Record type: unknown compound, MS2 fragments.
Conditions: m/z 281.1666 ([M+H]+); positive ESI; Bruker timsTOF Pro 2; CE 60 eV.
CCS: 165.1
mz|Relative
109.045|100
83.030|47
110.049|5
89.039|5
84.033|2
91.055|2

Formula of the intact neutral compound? C15H21FN2O2. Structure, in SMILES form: COc1ccc(F)cc1CNC1CCN(C(C)=O)CC1.
